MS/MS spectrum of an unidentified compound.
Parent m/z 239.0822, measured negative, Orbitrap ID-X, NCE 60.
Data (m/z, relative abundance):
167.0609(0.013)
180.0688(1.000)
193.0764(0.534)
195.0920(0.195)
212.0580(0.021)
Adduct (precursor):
[M-H]-
Which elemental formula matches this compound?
C14H12N2O2
Biosynthetic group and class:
Alkaloids; Tryptophan alkaloids
Known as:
3-(9H-pyrido(3,4-b)indol-1-yl)propanoic acid
Give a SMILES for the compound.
O=C(O)CCc1nccc2c1[nH]c1ccccc12
Most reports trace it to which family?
Simaroubaceae
